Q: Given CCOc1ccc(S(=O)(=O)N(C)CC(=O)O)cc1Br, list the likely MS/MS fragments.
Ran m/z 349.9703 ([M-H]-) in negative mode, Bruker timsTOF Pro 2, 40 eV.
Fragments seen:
intense (> 30 %): [78.9194 [Br-] / 170.9447 [C6H4BrO-] / 262.9379 [C8H8BrO3S-]]
moderate (5–30 %): [154.9490 [C6H4Br-]]
faint (≤ 5 %): [185.9301 / 233.8990]
